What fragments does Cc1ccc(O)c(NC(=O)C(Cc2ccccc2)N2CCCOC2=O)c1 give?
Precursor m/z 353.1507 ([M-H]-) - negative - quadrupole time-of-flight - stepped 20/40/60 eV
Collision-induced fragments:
s, over 30% at m/z 148.0407 [C8H6NO2-], 252.1037 [C16H14NO2-].
m, 5 to 30% at m/z 122.0617 [C7H8NO-], 132.0454 [C8H6NO-], 234.0929 [C16H12NO-], 353.1514 [C20H21N2O4-].
w, up to 5% at m/z 101.0400 [C8H5-], 121.0533 [C7H7NO-], 140.0509 [C10H6N-].
CCS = 186.3
